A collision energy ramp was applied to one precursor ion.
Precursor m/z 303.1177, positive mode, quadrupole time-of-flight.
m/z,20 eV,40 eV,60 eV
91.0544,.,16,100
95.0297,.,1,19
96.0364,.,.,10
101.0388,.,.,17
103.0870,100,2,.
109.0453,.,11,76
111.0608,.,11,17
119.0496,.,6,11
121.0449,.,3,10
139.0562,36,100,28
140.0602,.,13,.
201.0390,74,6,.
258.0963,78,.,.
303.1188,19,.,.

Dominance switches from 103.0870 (C4H11N2O+) to 91.0544 (C7H7+) across the collision energy range.
{"adduct": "[M+H]+", "fragments": "258.0963 C12H17FNO2S+, 201.0390 C9H10FO2S+, 109.0453 C7H6F+, 103.0870 C4H11N2O+, 101.0388 C8H5+, 95.0297 C6H4F+, 91.0544 C7H7+", "formula": "C13H19FN2O3S", "smiles": "CCC(NC(C)c1ccc(S(C)(=O)=O)c(F)c1)C(N)=O"}
